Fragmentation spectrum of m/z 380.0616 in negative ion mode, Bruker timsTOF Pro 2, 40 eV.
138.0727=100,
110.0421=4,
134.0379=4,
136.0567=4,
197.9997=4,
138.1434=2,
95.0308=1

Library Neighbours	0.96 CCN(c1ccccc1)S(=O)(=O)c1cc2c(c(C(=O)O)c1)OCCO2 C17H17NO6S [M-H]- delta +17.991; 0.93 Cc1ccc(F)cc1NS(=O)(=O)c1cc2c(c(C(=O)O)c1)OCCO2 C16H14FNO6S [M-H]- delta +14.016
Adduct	[M-H]-
Formula	C17H16FNO6S
Smiles	c1(S(=O)(=O)N(CC)c2cccc(F)c2)cc2c(c(C(=O)O)c1)OCCO2
